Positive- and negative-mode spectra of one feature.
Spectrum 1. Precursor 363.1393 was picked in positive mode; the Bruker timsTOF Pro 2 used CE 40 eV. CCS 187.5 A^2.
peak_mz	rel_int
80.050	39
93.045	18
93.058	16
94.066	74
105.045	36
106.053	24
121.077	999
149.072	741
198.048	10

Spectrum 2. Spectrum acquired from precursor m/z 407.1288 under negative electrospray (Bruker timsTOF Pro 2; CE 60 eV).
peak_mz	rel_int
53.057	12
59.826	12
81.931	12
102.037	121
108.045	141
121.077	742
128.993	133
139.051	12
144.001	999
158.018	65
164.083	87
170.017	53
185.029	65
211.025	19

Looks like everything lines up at 362.1320 from 363.1393 as [M+H]+, 362.1306 from 407.1288 as [M+HCOO]- neutral.
1. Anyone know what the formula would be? C18H20ClFN4O
2. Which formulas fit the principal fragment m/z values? from the [M+HCOO]- precursor, 164.083 C8H10N3O-, 158.018 C7H6ClFN-, 144.001 C6H4ClFN-, 128.993 C6H3ClF-, 121.077 C7H9N2-
3. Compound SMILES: Cn1ncc(C(=O)NC2CCN(c3ccc(Cl)c(F)c3)C2)c1C1CC1
